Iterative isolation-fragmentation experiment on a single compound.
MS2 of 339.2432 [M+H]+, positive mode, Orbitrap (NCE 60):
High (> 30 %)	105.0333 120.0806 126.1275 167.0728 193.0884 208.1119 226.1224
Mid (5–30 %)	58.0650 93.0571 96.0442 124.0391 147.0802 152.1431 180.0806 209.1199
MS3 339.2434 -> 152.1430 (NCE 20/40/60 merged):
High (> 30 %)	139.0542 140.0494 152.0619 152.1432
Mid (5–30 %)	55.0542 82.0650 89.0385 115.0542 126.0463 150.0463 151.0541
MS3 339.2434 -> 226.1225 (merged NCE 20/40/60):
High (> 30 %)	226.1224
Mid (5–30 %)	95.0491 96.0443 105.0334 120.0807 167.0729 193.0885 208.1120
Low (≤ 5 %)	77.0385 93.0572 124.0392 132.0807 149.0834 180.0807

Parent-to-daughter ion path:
C22H31N2O+ -(C12H13NO)-> C10H18N+
C22H31N2O+ -(C7H15N)-> C15H16NO+
FORMULA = C22H30N2O
SMILES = N1(CCCC(O)(c2ccccc2)c2ccccn2)C(C)CCCC1C
NAME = Pirmenol
